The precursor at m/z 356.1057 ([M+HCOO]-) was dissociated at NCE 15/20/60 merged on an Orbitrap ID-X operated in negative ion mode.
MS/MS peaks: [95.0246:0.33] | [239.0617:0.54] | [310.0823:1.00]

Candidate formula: C17H14FN3O2
Major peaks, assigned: 95.0246 C4H3N2O-
Deduced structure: CCc1nnc(-c2ccc(NC(=O)c3ccc(F)cc3)cc2)o1
